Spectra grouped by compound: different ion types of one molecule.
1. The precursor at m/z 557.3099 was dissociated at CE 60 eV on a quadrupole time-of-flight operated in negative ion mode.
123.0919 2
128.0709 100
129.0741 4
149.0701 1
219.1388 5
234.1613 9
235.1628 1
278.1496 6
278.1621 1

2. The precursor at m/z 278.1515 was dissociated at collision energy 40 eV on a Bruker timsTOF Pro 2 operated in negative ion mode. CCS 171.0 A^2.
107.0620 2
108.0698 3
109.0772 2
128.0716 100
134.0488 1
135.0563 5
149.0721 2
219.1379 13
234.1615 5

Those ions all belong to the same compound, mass 279.1586 from 557.3099 as [2M-H]-, 279.1588 from 278.1515 as [M-H]-.
Question: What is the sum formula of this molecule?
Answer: C14H21N3O3
Question: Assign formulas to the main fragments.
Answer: from the [2M-H]- precursor, 278.1496 C14H20N3O3-; 234.1613 C13H20N3O-; 128.0709 C6H10NO2-
Question: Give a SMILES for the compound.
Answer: Cc1nn(C)c(C)c1CC(=O)N1CCC(C(=O)O)CC1
